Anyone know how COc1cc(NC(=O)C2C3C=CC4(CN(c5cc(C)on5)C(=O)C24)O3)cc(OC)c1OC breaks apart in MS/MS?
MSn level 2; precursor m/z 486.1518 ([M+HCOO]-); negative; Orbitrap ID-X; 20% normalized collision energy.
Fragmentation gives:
Product m/z | 44.998 | 82.029 | 96.032 | 167.058 | 177.066 | 213.066 | 231.077 | 440.145
RelativeIntensity | 57 | 22 | 69 | 4 | 100 | 6 | 20 | 19
label | - | C4H4NO- | C4H4N2O- | C8H9NO3- | C9H9N2O2- | C12H9N2O2- | C12H11N2O3- | C22H22N3O7-
